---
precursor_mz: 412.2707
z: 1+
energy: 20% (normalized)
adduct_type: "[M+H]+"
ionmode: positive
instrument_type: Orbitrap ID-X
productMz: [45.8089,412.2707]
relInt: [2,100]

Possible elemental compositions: C23H33N5O2 (0.0 ppm), C15H37N7O4S (+1.6 ppm), C18H36F3N5S (-2.3 ppm); 19 CHNOPSFCl formulas within 5 ppm. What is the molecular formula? C23H33N5O2.
